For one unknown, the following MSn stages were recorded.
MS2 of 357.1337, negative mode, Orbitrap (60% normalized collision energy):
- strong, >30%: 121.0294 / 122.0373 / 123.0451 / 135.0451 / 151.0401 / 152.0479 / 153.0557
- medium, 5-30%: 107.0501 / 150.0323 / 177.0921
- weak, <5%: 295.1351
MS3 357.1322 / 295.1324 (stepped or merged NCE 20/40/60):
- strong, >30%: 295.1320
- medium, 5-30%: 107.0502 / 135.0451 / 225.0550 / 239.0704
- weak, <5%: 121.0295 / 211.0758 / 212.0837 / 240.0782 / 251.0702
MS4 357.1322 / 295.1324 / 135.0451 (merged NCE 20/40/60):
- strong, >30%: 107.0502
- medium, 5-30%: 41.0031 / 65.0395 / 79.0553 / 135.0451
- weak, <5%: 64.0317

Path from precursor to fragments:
C20H21O6-, minus CH2O3 gives C19H19O3-, minus C11H12O gives C8H7O2-
Name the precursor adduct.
[M-H]-
What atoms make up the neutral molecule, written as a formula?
C20H22O6
Compound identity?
2-Hydroxy-6-[2-hydroxy-6-(hydroxymethyl)-4-methyl-phenoxy]-3-(3-methylbut-2-enyl)benzoic acid
Compound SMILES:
CC(C)=CCc1ccc(Oc2c(O)cc(C)cc2CO)c(C(=O)O)c1O
It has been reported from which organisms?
Trichoderma harzianum, Talaromyces pinophilus
